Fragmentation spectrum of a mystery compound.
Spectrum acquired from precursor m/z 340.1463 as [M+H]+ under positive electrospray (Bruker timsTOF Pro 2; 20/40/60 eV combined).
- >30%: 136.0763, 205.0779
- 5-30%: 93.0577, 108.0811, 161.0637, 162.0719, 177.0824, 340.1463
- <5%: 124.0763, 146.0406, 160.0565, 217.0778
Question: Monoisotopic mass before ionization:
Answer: 339.1383
Question: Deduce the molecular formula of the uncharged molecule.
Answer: C19H18FN3O2
Question: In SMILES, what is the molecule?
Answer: Cc1cc(C(=O)NCc2c(C)cc(C)[nH]c2=O)c2ccc(F)cc2n1
Question: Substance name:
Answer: N-[(4,6-dimethyl-2-oxo-1,2-dihydropyridin-3-yl)methyl]-7-fluoro-2-methylquinoline-4-carboxamide
